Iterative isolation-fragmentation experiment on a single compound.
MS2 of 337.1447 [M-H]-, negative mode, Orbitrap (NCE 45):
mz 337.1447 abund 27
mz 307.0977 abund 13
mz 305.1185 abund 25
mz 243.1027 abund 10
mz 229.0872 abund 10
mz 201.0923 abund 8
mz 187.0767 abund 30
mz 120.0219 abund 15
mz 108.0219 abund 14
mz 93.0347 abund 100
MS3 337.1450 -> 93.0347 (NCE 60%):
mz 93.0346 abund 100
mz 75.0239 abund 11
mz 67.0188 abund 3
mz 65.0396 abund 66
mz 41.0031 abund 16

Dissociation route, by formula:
C21H21O4- -(C15H16O3)-> C6H5O-
{"formula": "C21H22O4", "class": "Phenylpropanoids and polyketides > Linear 1,3-diarylpropanoids", "np_class": "Shikimates and Phenylpropanoids / Flavonoids / Chalcones", "smiles": "C=C(C)C(C)c1cc(C=CC(=O)c2ccc(O)cc2)c(OC)cc1O", "name": "Licochalcone E", "main_genus": "Glycyrrhiza"}
